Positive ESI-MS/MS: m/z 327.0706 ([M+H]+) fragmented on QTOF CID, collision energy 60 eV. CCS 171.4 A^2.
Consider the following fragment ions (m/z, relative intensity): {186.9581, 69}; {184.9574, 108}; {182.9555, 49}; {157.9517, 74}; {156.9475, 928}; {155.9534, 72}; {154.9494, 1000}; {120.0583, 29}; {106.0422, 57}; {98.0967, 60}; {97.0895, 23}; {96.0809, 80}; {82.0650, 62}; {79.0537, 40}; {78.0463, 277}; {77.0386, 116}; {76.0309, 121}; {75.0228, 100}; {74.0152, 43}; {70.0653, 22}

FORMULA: C14H19BrN2O2
SMILES: CC1CC(N)CCN1C(=O)COc1cccc(Br)c1
NAME: 1-(4-amino-2-methylpiperidin-1-yl)-2-(3-bromophenoxy)ethan-1-one
